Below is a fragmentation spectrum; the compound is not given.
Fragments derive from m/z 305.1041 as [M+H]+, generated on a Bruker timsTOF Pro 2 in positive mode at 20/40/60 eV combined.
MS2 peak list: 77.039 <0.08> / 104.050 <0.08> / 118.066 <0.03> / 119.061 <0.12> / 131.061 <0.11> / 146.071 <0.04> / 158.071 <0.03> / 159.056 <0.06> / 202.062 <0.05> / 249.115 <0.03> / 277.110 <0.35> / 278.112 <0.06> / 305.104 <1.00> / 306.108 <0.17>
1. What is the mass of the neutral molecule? 304.0960
2. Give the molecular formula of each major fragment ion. 277.110 C16H13N4O+, 77.039 C6H5+
3. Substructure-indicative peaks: 77.039 = phenyl
4. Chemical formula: C17H12N4O2
5. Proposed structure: Cc1cccc2c1[nH]c(=O)n1nc(-c3ccccc3)c(=O)nc21
